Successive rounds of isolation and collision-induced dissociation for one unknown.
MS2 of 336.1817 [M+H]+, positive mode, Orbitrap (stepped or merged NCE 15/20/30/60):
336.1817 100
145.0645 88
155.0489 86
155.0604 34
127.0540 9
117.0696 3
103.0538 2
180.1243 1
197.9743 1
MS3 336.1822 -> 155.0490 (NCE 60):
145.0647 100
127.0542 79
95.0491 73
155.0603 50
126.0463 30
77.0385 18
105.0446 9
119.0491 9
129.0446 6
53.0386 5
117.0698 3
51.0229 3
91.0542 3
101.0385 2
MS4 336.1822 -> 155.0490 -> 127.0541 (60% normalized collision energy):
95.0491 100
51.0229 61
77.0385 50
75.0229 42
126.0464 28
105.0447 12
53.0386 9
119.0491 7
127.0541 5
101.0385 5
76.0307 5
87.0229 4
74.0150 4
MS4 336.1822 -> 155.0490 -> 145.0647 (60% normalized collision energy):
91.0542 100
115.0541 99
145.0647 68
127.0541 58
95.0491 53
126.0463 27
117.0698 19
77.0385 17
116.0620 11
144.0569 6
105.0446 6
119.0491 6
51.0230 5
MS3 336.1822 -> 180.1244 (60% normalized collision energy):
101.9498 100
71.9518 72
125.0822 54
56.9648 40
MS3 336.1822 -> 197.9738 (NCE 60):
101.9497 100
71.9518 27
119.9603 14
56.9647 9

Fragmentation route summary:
C19H22N5O+ -(C8H15N5)-> C11H7O+ -(CO)-> C10H7+
C19H22N5O+ -(C11H8O)-> C8H14N5+
Give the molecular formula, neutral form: C19H21N5O. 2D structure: Cc1nnc(N2CCN(C(=O)c3cccc4ccccc34)CC2)n1C.
